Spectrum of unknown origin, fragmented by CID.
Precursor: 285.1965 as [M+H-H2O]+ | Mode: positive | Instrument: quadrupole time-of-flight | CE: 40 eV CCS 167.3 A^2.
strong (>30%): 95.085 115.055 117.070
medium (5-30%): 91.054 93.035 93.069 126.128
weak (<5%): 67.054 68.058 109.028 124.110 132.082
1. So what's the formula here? C18H26N2O2
2. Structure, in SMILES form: CN(CC1CCCCC1O)C(=O)NCC1Cc2ccccc21
3. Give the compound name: 3-({bicyclo[4.2.0]octa-1,3,5-trien-7-yl}methyl)-1-[(2-hydroxycyclohexyl)methyl]-1-methylurea
